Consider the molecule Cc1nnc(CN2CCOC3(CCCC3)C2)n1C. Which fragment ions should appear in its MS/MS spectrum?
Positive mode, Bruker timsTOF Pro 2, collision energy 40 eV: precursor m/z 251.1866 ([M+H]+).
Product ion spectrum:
(154.1236,1.00), (124.1130,0.09), (86.0609,0.04), (81.0708,0.11), (79.0552,0.03)
